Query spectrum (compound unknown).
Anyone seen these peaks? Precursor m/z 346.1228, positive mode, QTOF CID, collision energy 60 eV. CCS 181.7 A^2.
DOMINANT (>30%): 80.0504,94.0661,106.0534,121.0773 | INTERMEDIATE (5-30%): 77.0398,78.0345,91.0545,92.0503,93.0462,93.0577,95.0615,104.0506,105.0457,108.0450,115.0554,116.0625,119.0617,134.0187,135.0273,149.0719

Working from [M+H]+: M = 346.1228 - 1.0073 = 345.1155 Da.
72 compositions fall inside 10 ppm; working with C17H19N3O3S (+2.4 ppm; RDBE 10).
Peak-by-peak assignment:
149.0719 C8H9N2O+, loss of C9H11NO2S
121.0773 C7H9N2+, loss of C10H11NO3S
115.0554 C9H7+, loss of C8H13N3O3S
106.0534 C6H6N2+, loss of C11H14NO3S
105.0457 C6H5N2+, loss of C11H15NO3S
Assign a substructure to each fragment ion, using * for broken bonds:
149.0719 *C(=O)c1cn(C)nc1C1CC1
121.0773 *c1cn(C)nc1C1CC1
106.0534 *c1cn(*)nc1C1CC1
105.0457 *c1cn(*)nc1C1CC1
Structure: Cn1cc(C(=O)NCC2CS(=O)(=O)c3ccccc32)c(C2CC2)n1 (C17H19N3O3S).
